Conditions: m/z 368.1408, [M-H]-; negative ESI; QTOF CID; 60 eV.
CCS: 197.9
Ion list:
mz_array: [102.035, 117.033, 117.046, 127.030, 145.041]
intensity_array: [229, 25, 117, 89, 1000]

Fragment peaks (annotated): 145.041 C8H5N2O-; 127.030 C8H3N2-; 117.046 C7H5N2-. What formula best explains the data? C23H19N3O2. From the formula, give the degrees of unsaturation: 16. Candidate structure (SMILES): CC(NC(=O)c1n[nH]c(=O)c2ccccc12)(c1ccccc1)c1ccccc1.
